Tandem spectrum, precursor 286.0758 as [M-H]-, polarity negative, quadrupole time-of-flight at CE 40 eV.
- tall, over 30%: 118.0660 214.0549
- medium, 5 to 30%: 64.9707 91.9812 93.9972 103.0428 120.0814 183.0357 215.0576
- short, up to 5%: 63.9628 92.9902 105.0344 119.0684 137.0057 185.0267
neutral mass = 287.0827
candidate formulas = C12H17NO5S (+1.2 ppm), C8H16F2N3O4P (-5.5 ppm), C10H14FN5O2S (-7.5 ppm), C11H18N3O2PS (-9.3 ppm), C10H16F3NO3S (+9.7 ppm); 37 CHNOPSFCl formulas within 10 ppm
formula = C12H17NO5S
smiles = COCc1ccc(S(=O)(=O)N(C)CCC(=O)O)cc1
